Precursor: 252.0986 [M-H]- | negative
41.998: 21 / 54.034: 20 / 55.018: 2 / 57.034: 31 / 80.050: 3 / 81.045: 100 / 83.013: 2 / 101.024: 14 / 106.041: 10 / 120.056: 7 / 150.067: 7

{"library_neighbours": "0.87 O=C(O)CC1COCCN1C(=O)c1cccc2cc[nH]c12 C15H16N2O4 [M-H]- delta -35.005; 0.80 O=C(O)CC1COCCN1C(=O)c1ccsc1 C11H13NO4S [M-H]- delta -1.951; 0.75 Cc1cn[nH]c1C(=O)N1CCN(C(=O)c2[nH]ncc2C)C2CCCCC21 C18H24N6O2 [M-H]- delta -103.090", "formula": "C11H15N3O4", "fragments": "81.045 C4H5N2-; 57.034 C3H5O-; 41.998 CNO-", "rdbe": "6", "smiles": "n1cc(C)c(C(=O)N2CCOCC2CC(=O)O)[nH]1", "instrument": "Orbitrap ID-X", "collision_energy": "NCE 60"}
